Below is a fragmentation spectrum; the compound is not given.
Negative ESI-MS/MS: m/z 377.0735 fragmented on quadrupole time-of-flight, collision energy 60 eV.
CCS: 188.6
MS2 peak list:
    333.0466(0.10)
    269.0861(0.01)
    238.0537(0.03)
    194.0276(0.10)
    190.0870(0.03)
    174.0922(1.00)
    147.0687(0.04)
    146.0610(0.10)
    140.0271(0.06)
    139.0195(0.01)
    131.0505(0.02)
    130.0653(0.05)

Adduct [M-H]- -> M = 377.0735 + 1.0073 = 378.0808 Da
The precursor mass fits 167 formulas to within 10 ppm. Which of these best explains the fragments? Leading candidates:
C16H13ClF2N6O +0.1 ppm, 100%
C13H16F2N4O5S -0.5 ppm, 100%
C18H19ClN2O3S +0.8 ppm, 100%
C15H14N4O8 -1.0 ppm, 100%
C11H10F4N8O3 -1.1 ppm, 100%
Coverage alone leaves C18H19ClN2O3S and C15H14N4O8 tied. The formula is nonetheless C18H19ClN2O3S (+0.8 ppm, RDBE 10).
How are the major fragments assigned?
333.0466 C16H14ClN2O2S-, loss of C2H4O
194.0276 C9H8NO2S-, loss of C9H10ClNO
174.0922 C11H12NO-, loss of C7H6ClNO2S
146.0610 C9H8NO-, loss of C9H10ClNO2S
140.0271 C7H7ClN-, loss of C11H11NO3S
130.0653 C9H8N-, loss of C9H10ClNO3S
Likely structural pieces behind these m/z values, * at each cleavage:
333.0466 *N1CCCc2cc(S(=O)(=O)Nc3cccc(Cl)c3C)ccc21
194.0276 *N1CCCc2cc(S(*)(=O)=O)ccc21
174.0922 *c1ccc2c(c1)CCCN2C(C)=O
140.0271 *Nc1cccc(Cl)c1C
We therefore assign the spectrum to CC(=O)N1CCCc2cc(S(=O)(=O)Nc3cccc(Cl)c3C)ccc21, a compound of formula C18H19ClN2O3S.
